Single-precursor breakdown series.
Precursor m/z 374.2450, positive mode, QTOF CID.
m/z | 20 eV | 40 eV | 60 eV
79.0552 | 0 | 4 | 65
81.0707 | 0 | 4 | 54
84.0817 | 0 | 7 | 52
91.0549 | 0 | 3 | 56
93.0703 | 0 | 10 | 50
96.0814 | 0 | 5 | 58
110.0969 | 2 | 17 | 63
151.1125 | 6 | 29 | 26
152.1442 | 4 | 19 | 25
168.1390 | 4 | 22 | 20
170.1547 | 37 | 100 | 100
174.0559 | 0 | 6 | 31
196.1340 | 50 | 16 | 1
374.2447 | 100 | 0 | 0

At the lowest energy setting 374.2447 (C21H32N3O3+) is the base peak; at the highest, 170.1547 (C10H20NO+) is.
Determine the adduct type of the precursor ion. [M+H]+. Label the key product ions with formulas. 196.1340 C11H18NO2+; 174.0559 C10H8NO2+; 170.1547 C10H20NO+; 168.1390 C10H18NO+; 152.1442 C10H18N+; 151.1125 C10H15O+; 110.0969 C7H12N+; 96.0814 C6H10N+. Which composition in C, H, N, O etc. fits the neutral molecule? C21H31N3O3. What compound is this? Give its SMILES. N(CCc1cccc(C(=O)NC)c1)C(=O)N1CCCC(C2CCCCO2)C1.
